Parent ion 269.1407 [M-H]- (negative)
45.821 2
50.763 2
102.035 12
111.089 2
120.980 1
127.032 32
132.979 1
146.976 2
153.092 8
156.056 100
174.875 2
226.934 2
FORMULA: C15H18N4O
FRAGMENTS: 153.092 C7H11N3O-; 102.035 C7H4N-
RDBE: 9
SMILES: C(Nc1nnc(CCC(C)C)o1)c1ccc(C#N)cc1
NAME: 4-({[5-(3-methylbutyl)-1,3,4-oxadiazol-2-yl]amino}methyl)benzonitrile
INSTRUMENT: Bruker timsTOF Pro 2
COLLISION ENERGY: 40 eV
CCS: 173.9
